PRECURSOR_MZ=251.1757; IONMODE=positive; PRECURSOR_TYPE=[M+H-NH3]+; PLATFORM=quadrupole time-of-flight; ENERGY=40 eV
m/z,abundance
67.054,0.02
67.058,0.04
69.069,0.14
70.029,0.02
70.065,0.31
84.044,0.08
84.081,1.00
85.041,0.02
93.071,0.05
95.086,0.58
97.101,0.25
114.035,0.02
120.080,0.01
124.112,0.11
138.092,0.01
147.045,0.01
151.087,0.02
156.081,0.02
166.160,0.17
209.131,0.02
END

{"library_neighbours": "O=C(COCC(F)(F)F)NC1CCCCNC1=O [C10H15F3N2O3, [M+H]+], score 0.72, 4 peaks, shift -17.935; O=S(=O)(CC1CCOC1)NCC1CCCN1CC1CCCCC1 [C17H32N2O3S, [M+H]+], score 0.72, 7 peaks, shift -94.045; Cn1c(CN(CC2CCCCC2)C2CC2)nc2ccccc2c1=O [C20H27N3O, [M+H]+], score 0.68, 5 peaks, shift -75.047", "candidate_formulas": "C14H25N3O2 (+1.1 ppm), C11H26FN3O3 (-3.2 ppm), C7H22FN9O (+6.9 ppm); 5 CHNOPSFCl formulas within 10 ppm", "formula": "C14H25N3O2", "smiles": "C(CC(=O)NC(N)=O)N(CC=C)CC1CCCCC1"}
